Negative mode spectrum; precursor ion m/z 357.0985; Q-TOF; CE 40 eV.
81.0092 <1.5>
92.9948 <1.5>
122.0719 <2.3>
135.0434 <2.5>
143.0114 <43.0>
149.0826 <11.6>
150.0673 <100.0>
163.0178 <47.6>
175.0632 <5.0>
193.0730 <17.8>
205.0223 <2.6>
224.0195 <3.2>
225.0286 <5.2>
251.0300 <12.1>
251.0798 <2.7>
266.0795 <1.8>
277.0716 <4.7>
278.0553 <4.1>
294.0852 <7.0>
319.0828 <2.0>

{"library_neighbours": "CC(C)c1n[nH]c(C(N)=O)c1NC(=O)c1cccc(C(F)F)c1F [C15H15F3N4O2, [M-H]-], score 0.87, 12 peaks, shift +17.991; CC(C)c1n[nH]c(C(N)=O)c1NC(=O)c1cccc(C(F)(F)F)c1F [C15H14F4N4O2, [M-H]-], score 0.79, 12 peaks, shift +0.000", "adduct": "[M-H]-", "formula": "C15H14F4N4O2", "fragments": "163.0178 C7H3F4-; 150.0673 C7H8N3O-; 143.0114 C7H2F3-", "smiles": "CC(C)c1n[nH]c(C(N)=O)c1NC(=O)c1cc(C(F)(F)F)ccc1F", "name": "4-[2-fluoro-5-(trifluoromethyl)benzamido]-3-(propan-2-yl)-1H-pyrazole-5-carboxamide"}
